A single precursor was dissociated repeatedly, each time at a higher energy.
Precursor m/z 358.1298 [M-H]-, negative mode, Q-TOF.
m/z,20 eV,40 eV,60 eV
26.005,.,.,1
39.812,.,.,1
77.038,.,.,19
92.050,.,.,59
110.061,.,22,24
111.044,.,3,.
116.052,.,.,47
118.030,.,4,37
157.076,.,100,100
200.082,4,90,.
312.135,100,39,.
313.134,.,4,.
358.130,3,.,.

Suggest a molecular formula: C19H21NO6
Write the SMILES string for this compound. Cc1oc(CNC(=O)CCc2ccc3c(c2)OCCCO3)cc1C(=O)O
